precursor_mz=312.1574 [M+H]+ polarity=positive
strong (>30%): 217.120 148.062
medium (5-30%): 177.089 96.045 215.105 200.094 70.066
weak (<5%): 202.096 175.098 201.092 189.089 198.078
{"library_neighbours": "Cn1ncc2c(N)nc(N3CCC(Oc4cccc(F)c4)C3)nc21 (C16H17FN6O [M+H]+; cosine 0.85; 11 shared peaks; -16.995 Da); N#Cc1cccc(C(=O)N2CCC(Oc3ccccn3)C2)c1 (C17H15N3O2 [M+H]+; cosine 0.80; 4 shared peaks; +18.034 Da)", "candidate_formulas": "C15H17N7O (+2.1 ppm), C14H30ClNS2 (-2.2 ppm), C19H21NO3 (-6.5 ppm), C12H21N7OS (-8.7 ppm), C12H27ClN3O2P (-9.1 ppm); 31 CHNOPSFCl formulas within 10 ppm", "formula": "C15H17N7O", "diagnostic_ions": "70.066 = pyrrolinium (proline/pyrrolidine immonium)", "smiles": "Cn1ncc2c(N)nc(N3CCC(Oc4cccnc4)C3)nc21", "instrument": "Bruker timsTOF Pro 2", "collision_energy": "40 eV", "ccs": "177.7"}
